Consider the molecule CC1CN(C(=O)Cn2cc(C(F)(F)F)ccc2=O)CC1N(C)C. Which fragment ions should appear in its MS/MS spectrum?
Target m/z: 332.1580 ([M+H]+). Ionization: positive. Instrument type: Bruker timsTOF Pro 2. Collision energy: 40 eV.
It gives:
strong (>30%): 148.0377 [C6H5F3N+] 176.0326 [C7H5F3NO+] 204.0272 [C8H5F3NO2+]
medium (5-30%): 84.0812 [C5H10N+] 87.0918 [C4H11N2+] 129.1395 [C7H17N2+]
weak (<5%): 100.1126 [C6H14N+] 112.1130 [C7H14N+] 146.0217 [C6H3F3N+] 158.0420
